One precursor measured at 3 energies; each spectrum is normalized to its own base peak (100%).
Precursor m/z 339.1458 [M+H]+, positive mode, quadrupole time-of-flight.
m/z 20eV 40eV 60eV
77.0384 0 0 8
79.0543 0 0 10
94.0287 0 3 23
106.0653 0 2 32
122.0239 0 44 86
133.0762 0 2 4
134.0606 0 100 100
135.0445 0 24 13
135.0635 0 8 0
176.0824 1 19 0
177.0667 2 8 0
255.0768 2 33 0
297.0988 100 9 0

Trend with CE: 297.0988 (C15H13N4O3+) dominant early, 134.0606 (C8H8NO+) dominant late.
For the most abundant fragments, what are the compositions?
297.0988 C15H13N4O3+, 176.0824 C9H10N3O+, 135.0445 C8H7O2+, 134.0606 C8H8NO+, 122.0239 C6H4NO2+, 106.0653 C7H8N+, 94.0287 C5H4NO+
Proposed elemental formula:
C18H18N4O3
Structure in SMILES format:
Cc1cc(-c2nnco2)ccc1NC(=O)c1ccc(OC(C)C)nc1
